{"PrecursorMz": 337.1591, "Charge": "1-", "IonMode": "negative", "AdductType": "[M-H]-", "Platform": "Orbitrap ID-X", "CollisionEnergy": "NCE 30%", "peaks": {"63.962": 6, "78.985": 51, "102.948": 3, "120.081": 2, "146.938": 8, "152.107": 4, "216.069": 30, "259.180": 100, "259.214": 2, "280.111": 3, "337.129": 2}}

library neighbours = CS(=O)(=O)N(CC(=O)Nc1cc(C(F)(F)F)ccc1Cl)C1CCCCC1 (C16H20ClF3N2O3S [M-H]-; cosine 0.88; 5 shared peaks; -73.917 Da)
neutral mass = 338.1664
formula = C17H26N2O3S
precursor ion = C17H25N2O3S-
rdbe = 6
smiles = c1c(C)ccc(C)c1NC(=O)CN(C1CCCCC1)S(C)(=O)=O
name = 2-[cyclohexyl(methylsulfonyl)amino]-N-(2,5-dimethylphenyl)acetamide
